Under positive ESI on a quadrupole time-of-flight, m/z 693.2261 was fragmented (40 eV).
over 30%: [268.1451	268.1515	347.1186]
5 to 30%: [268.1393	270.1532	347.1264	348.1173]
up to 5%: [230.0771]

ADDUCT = [2M+H]+
FORMULA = C16H18N4O3S
GROUPS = amide, aniline nitrogen, sulfonamide, benzene ring, pyridine
SMILES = NS(=O)(=O)N1CCc2ccc(NC(=O)CCc3ccncc3)cc21
NAME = 3-(pyridin-4-yl)-N-(1-sulfamoyl-2,3-dihydro-1H-indol-6-yl)propanamide
